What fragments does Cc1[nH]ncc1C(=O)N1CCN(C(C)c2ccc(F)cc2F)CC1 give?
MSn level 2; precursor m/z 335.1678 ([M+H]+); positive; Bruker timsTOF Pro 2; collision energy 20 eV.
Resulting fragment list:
tall, > 30 %: m/z 141.0516 [C8H7F2+] 195.1250 [C9H15N4O+]
medium, 5–30 %: m/z 87.0925 [C4H11N2+] 109.0403 [C5H5N2O+] 335.1685 [C17H21F2N4O+]
short, ≤ 5 %: m/z 227.1365 [C12H17F2N2+]
